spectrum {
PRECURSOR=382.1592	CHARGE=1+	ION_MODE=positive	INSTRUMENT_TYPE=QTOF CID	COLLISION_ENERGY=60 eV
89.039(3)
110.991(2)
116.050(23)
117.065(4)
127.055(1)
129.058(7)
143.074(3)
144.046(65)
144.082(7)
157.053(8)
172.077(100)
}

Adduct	[M+H]+
Precursor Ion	C21H24N3O2S+
Formula	C21H23N3O2S
Rdbe	12
Smiles	CCn1cc(C(=O)N2CCC(NC(=O)c3ccsc3)CC2)c2ccccc21
Name	N-[1-(1-ethyl-1H-indole-3-carbonyl)piperidin-4-yl]thiophene-3-carboxamide
